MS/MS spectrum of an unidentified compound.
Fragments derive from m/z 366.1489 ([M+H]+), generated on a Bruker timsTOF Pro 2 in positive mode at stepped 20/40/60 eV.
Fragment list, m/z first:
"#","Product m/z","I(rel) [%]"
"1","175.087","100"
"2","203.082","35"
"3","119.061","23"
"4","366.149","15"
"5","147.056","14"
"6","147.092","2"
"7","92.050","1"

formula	C17H23N3O4S
smiles	O=S(C)(=O)C1CCCN(C(=O)Cn2c(=O)n(CC)c3ccccc32)C1
